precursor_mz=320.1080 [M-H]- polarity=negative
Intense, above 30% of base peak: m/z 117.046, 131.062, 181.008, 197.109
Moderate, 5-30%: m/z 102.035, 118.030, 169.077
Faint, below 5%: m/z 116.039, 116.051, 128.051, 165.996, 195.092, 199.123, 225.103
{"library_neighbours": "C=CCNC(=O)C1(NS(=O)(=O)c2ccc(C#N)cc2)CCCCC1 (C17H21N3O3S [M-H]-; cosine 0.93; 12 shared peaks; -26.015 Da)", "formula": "C15H19N3O3S", "rdbe": "8", "smiles": "CNC(=O)C1(NS(=O)(=O)c2ccc(C#N)cc2)CCCCC1", "instrument": "Bruker timsTOF Pro 2", "collision_energy": "40 eV", "ccs": "173.2"}
